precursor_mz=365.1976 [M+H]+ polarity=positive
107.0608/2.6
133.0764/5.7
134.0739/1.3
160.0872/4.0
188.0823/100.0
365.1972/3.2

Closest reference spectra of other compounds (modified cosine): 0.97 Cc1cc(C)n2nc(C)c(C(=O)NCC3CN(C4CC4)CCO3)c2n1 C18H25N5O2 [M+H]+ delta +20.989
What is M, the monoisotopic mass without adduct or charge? 364.1899
Formula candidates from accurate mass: C21H24N4O2 (+1.1 ppm), C11H22F2N10O2 (+2.2 ppm), C15H26F2N4O4 (-5.2 ppm); 50 CHNOPSFCl formulas within 10 ppm
Identify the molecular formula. C21H24N4O2
Assign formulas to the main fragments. 188.0823 C10H10N3O+, 160.0872 C9H10N3+
What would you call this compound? N-[2-(2,3-dihydro-1H-inden-5-yloxy)ethyl]-2,5,7-trimethylpyrazolo[1,5-a]pyrimidine-3-carboxamide
What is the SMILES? Cc1cc(C)nc2c(C(=O)NCCOc3ccc4c(c3)CCC4)c(C)nn12
Instrument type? Bruker timsTOF Pro 2
Collision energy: stepped 20/40/60 eV
CCS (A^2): 197.0
